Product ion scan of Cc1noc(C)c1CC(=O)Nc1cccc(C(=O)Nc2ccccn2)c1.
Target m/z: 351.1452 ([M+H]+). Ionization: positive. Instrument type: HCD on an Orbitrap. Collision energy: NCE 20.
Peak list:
small peaks [<5%]: m/z 96.0443 [C5H6NO+]
mid-size peaks [5-30%]: m/z 275.1027	333.1342 [C19H17N4O2+]
big peaks [>30%]: m/z 257.0918 [C14H13N2O3+]	351.1445 [C19H19N4O3+]
